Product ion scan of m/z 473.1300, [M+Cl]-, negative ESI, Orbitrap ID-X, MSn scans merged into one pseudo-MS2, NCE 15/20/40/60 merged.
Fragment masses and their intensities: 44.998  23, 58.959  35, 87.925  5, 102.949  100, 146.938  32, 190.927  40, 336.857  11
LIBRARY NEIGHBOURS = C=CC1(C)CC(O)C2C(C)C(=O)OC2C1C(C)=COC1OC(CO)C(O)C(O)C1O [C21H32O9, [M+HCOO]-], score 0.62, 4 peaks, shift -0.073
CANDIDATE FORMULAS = C16H30N4O6S2 (-0.2 ppm), C24H26N2O4S (-1.7 ppm), C24H32ClFS2 (-2.7 ppm); 114 CHNOPSFCl formulas within 5 ppm
FORMULA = C24H26N2O4S
SMILES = COc1cc(C(=O)NCC(c2cccs2)N2CCc3ccccc32)cc(OC)c1OC
